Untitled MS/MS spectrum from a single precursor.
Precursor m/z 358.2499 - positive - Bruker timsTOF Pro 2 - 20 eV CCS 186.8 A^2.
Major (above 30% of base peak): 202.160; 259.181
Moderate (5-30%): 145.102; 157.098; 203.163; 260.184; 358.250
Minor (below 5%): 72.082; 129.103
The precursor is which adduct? [M+H]+. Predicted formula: C21H31N3O2. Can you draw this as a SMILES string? Cc1ccccc1C1CC(N(C(=O)CNC(=O)C(N)C(C)C)C2CC2)C1.
